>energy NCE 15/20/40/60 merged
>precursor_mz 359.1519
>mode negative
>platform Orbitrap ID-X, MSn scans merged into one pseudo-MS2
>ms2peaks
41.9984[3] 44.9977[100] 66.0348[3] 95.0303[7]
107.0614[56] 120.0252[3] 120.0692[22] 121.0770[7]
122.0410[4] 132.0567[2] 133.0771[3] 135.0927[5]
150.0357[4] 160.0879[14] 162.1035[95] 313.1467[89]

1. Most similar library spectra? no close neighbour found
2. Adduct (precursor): [M+HCOO]-
3. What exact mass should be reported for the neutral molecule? 314.1543
4. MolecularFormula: C17H19FN4O
5. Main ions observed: 313.1467 C17H18FN4O-; 162.1035 C9H12N3-; 107.0614 C6H7N2-
6. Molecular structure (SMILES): O=C(NCc1ccc(F)cc1)N1CCn2nc(C3CC3)cc2C1
